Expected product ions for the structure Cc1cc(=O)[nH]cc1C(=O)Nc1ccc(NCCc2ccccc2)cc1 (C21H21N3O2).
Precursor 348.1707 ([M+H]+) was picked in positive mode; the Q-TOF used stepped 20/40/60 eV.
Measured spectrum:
strong (>30%): 105.071 348.171
medium (5-30%): 77.039 79.055 103.055 108.069 136.040 244.109 256.109
weak (<5%): 121.077 243.101
Collision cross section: 197.9
